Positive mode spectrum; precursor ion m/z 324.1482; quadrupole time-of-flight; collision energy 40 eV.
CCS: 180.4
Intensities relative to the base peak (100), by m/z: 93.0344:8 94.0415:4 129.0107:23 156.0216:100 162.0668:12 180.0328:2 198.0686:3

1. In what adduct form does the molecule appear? [M+H]+
2. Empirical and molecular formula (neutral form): C16H22ClN3O2
3. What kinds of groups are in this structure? aniline nitrogen, benzene ring, aryl chloride
4. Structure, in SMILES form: CC(C)Oc1c(Cl)cccc1NCc1noc(C(C)(C)C)n1
5. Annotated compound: N-[(5-tert-butyl-1,2,4-oxadiazol-3-yl)methyl]-3-chloro-2-(propan-2-yloxy)aniline
